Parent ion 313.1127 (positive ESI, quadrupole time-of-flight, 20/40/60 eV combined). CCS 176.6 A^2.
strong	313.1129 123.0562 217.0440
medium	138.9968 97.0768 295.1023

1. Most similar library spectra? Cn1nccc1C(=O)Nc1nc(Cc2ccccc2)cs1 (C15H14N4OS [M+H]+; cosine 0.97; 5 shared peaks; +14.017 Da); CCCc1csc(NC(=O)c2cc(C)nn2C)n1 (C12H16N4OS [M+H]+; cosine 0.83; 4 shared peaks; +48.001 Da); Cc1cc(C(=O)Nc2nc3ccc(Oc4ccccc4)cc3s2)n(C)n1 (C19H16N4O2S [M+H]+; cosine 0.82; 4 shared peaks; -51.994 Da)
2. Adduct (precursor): [M+H]+
3. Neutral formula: C16H16N4OS
4. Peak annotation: 295.1023 C16H15N4S+, 217.0440 C11H9N2OS+, 138.9968 C5H3N2OS+, 123.0562 C6H7N2O+, 97.0768 C5H9N2+
5. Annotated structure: Cc1cc(C(=O)Nc2nc(Cc3ccccc3)cs2)n(C)n1
